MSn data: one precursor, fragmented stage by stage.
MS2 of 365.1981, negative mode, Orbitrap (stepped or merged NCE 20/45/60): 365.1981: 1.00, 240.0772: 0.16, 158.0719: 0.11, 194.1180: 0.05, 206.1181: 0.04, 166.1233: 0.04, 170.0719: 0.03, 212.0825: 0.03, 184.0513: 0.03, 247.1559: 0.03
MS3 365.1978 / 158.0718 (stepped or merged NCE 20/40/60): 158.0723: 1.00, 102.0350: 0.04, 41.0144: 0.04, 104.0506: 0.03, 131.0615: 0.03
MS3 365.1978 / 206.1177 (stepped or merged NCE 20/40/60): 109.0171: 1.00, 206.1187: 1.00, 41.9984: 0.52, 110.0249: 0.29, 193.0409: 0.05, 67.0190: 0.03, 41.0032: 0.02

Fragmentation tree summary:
C21H25N4O2-, minus C12H17NO2 gives C9H8N3-
C21H25N4O2-, minus C9H9N3 gives C12H16NO2-
adduct	[M-H]-
formula	C21H26N4O2
smiles	CC1CCC(N2CC(C(=O)Nc3cn[nH]c3-c3ccccc3)CC2=O)CC1
